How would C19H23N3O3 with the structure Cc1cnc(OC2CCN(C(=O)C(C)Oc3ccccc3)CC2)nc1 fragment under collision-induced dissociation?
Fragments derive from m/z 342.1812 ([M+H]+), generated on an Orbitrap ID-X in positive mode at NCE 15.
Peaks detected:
232.1328 / 100 "C14H18NO2+", 111.0549 / 19 "C5H7N2O+", 84.0804 / 15 "C5H10N+", 342.1801 / 12 "C19H24N3O3+", 190.0858 / 6 "C11H12NO2+", 230.1173 / 5 "C14H16NO2+", 121.0645 / 4 "C8H9O+", 162.0909 / 3 "C10H12NO+", 82.0648 / 2 "C5H8N+", 178.0859 / 2 "C10H12NO2+"
